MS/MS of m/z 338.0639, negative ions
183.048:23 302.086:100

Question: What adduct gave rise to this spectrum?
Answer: [M-H]-
Question: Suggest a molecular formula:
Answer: C14H17N3O3S2
Question: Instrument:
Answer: Orbitrap ID-X
Question: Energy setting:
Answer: NCE 15%
